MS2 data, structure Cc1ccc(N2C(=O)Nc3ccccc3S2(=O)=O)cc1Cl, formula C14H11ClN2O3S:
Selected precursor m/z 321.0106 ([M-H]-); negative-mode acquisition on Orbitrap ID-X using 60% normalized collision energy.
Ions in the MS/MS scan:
peakList = [
    (41.9980,0.441,"CNO-"),
    (78.0343,0.042),
    (79.9566,0.026,"O3S-"),
    (80.9799,0.028),
    (106.0292,0.143),
    (116.9564,0.039),
    (118.0291,0.088,"C7H4NO-"),
    (122.0241,0.032),
    (132.0322,0.066,"C7H4N2O-"),
    (133.0401,0.087,"C7H5N2O-"),
    (134.0241,0.315),
    (139.0187,0.879),
    (140.0265,1.000,"C7H7ClN-"),
    (141.0105,0.039),
    (153.9960,0.889,"C6H4NO2S-"),
    (193.0762,0.032,"C13H9N2-"),
    (220.0632,0.024,"C14H8N2O-"),
    (221.0711,0.206,"C14H9N2O-"),
    (257.0478,0.339,"C14H10ClN2O-"),
    (321.0096,0.100,"C14H10ClN2O3S-")
]
